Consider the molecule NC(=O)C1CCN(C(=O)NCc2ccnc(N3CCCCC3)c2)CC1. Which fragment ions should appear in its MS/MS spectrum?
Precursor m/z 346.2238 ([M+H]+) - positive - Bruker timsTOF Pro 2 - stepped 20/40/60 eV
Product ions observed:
abundant: 218.1293 [C12H16N3O+] / 346.2242 [C18H28N5O2+]
less abundant: 112.0764 [C6H10NO+] / 150.0671 [C7H8N3O+] / 162.0671 [C8H8N3O+] / 188.0828 [C10H10N3O+] / 216.1133 [C12H14N3O+]
low abundance: 84.0809 [C5H10N+]
